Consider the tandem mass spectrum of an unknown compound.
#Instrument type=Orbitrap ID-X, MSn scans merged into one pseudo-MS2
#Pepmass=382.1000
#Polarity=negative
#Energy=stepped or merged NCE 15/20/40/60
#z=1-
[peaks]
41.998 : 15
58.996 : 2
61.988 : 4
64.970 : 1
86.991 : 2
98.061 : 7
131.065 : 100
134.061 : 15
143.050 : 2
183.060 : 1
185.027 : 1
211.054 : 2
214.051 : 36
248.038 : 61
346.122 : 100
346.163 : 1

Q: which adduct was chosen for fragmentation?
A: [M+Cl]-
Q: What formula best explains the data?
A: C17H21N3O3S
Q: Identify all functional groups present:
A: amide, lactam, ketone, thioether, benzene ring
Q: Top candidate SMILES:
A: CCN=C1SC(CC(=O)Nc2ccc(C(C)=O)cc2)C(=O)N1CC
